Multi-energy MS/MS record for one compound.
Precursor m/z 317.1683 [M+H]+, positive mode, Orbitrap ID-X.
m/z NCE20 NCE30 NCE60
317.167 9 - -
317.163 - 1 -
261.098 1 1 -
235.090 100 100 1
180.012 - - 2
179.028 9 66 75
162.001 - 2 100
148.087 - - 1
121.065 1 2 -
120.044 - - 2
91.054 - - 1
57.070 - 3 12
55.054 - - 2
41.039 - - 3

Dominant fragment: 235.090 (C12H15N2OS+) at low energy, 162.001 (C8H4NOS+) at high energy.
Main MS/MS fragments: 235.090 C12H15N2OS+, 179.028 C8H7N2OS+, 162.001 C8H4NOS+, 57.070 C4H9+. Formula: C18H24N2OS. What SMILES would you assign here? C1CCCC(n2c(SCCCC)nc3ccccc3c2=O)C1.
